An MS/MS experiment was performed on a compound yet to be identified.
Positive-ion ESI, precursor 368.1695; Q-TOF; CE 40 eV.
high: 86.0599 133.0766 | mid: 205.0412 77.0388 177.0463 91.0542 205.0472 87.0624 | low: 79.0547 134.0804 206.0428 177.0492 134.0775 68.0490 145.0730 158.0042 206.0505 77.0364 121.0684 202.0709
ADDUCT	[M+Na]+
NEUTRAL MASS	345.1801
PRECURSOR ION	C17H23N5NaO3+
FRAGMENTS	133.0766 C8H9N2+; 91.0542 C7H7+; 86.0599 C4H8NO+; 79.0547 C6H7+; 77.0388 C6H5+
FORMULA	C17H23N5O3
RDBE	9
GROUPS	amide; morpholine; alkyne
SMILES	C#CCCC1(CCC(=O)N2CCOCC2c2noc(C(C)C)n2)N=N1
